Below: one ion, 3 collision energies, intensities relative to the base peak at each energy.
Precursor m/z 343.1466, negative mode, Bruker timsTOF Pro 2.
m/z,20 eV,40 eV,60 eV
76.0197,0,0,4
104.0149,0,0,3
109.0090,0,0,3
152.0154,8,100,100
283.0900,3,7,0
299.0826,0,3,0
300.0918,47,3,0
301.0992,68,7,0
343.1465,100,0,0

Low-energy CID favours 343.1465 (C19H20FN2O3-), whereas high-energy CID favours 152.0154 (C7H3FNO2-).
Adduct: [M-H]-
Fragments: 301.0992 C16H14FN2O3-; 300.0918 C16H13FN2O3-; 152.0154 C7H3FNO2-
Formula: C19H21FN2O3
Smiles: CC(=O)NCc1ccc(C(=O)Nc2cc(F)ccc2OC(C)C)cc1
